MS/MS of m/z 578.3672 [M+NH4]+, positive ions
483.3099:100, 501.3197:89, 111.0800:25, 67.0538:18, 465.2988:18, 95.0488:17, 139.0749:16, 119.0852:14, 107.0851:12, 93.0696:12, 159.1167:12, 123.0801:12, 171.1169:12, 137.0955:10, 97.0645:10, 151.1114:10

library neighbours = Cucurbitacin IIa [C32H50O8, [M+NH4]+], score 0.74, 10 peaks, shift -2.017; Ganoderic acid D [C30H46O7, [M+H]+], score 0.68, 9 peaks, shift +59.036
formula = C32H48O8
fragments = 501.3197 C30H45O6+; 483.3099 C30H43O5+; 465.2988 C30H41O4+; 139.0749 C8H11O2+; 119.0852 C9H11+; 111.0800 C7H11O+; 95.0488 C6H7O+; 67.0538 C5H7+
name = CUCURBITACIN Q1
smiles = C1(C(C)(O)C(=O)C=CC(C)(C)OC(C)=O)C(O)CC2(C)C3CC=C4C(CC(O)C(O)C4(C)C)C3(C)C(=O)CC12C
main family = Elaeocarpaceae
instrument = Orbitrap ID-X
collision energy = stepped or merged NCE 15/20/60
